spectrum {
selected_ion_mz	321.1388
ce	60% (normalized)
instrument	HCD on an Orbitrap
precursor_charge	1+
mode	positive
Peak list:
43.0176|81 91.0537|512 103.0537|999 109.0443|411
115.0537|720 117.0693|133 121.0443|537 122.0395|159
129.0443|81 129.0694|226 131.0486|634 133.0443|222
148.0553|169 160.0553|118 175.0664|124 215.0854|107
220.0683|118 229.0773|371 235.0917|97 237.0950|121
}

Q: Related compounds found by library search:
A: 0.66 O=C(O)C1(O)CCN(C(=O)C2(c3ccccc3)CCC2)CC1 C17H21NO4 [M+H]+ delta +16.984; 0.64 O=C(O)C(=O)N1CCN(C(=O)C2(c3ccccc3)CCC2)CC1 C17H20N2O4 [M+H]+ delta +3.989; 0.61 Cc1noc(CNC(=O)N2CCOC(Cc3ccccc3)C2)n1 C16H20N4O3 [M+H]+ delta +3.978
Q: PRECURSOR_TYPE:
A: [M+H]+
Q: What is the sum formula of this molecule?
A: C20H17FN2O
Q: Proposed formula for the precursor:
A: C20H18FN2O+
Q: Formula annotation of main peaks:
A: 121.0443 C8H6F+, 115.0537 C9H7+, 103.0537 C8H7+
Q: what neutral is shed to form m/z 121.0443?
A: C12H12N2O
Q: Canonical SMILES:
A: Cc1noc2c1N=C(c1ccc(F)cc1)CC(c1ccccc1)C2
Q: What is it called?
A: 5-(4-fluorophenyl)-3-methyl-7-phenyl-7,8-dihydro-6H-isoxazolo[4,5-b]azepine
